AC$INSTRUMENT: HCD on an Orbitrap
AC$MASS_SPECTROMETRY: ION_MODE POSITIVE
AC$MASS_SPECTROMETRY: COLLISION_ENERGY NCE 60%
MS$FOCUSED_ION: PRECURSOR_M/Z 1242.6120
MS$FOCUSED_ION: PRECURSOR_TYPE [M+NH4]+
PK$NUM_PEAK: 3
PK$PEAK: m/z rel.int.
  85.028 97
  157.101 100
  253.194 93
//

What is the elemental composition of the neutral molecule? C57H92O28. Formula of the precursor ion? C57H96NO28+. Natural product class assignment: Terpenoids; Steroids; Furostane steroids. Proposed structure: CC1OC(OC2C(CO)OC(OC3CCC4(C)C(=CCC5C4CCC4(C)C5CC5OC6(CCC(C)(COC7OC(CO)C(O)C(O)C7O)O6)C(C)C54)C3)C(OC3OC(CO)C(O)C(OC4OC(CO)C(O)C(O)C4O)C3O)C2O)C(O)C(O)C1O. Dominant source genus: Avena.
